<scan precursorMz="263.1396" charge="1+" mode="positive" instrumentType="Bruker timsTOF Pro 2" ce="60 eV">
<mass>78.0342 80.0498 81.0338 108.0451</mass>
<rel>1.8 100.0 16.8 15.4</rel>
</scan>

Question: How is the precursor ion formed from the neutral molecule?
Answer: [M+H]+
Question: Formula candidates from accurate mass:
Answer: C7H18N8OS (-0.4 ppm), C14H18N2O3 (+2.2 ppm), C9H19ClN6O (+5.5 ppm); 13 CHNOPSFCl formulas within 10 ppm
Question: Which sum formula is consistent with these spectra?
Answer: C14H18N2O3
Question: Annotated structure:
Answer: CCOc1cccc(CN2C(=O)C(C)C(C)C2=O)n1
Question: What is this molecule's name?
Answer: 1-[(6-ethoxypyridin-2-yl)methyl]-3,4-dimethylpyrrolidine-2,5-dione
